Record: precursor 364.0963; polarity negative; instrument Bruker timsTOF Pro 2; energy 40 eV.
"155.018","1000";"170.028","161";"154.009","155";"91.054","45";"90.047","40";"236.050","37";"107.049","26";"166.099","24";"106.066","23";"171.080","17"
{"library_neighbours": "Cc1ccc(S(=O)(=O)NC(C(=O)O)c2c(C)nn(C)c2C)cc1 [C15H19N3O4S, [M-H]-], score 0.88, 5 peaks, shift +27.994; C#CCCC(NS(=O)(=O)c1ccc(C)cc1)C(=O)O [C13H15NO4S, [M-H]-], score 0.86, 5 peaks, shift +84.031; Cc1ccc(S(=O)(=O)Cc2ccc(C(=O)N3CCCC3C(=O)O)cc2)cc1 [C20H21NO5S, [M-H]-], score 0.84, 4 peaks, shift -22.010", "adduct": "[M-H]-", "formula": "C16H19N3O5S", "fragments": "170.028 C7H8NO2S-, 155.018 C7H7O2S-, 154.009 C5H4N3OS-", "smiles": "c1(C(=O)O)ccc(S(=O)(=O)Nc2ccn(C3CCOCC3)n2)cc1C"}
